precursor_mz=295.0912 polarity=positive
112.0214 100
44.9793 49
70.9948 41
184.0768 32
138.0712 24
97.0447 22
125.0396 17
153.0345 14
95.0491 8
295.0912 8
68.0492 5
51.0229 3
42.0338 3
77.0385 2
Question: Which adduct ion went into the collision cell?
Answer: [M+H]+
Question: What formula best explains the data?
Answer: C14H15FN2O2S
Question: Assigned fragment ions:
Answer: 184.0768 C9H11FNO2+; 153.0345 C8H6FO2+; 138.0712 C8H9FN+; 125.0396 C7H6FO+; 112.0214 C5H6NS+; 97.0447 C6H6F+
Question: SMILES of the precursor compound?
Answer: Cc1ncc(CN(C)C(C(=O)O)c2ccccc2F)s1
Question: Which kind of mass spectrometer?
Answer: Orbitrap ID-X, MSn scans merged into one pseudo-MS2
Question: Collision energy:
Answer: stepped or merged NCE 15/20/40/60
